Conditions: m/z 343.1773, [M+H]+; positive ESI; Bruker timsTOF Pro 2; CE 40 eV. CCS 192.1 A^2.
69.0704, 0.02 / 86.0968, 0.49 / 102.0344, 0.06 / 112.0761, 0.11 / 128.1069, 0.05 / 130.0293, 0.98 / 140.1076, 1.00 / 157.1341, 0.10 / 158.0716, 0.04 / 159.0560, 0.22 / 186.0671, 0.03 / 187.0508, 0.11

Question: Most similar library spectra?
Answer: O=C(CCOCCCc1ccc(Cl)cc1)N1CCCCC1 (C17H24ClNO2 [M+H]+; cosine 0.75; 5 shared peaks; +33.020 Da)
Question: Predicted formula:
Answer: C18H22N4O3
Question: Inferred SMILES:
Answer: N#Cc1ccc(C(=O)NCC(=O)NCCC(=O)N2CCCCC2)cc1
Question: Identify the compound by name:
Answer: 2-[(4-cyanophenyl)formamido]-N-[3-oxo-3-(piperidin-1-yl)propyl]acetamide
